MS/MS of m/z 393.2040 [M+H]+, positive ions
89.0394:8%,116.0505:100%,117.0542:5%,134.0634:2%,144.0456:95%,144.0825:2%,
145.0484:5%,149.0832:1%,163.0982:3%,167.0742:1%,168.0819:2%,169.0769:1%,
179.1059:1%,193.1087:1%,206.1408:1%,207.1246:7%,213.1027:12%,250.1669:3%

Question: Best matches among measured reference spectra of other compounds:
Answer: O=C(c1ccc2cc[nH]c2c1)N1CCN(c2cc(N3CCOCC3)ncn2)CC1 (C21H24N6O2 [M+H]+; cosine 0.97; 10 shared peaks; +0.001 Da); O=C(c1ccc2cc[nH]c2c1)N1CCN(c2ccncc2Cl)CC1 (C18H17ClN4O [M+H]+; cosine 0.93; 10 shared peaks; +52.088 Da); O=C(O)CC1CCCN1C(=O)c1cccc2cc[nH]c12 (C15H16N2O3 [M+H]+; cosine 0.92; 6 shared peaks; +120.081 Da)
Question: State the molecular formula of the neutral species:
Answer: C21H24N6O2
Question: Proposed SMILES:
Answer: N1(c2cc(N3CCOCC3)ncn2)CCN(C(=O)c2cccc3[nH]ccc23)CC1
Question: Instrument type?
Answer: Bruker timsTOF Pro 2
Question: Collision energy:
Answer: 60 eV
Question: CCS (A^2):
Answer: 198.3
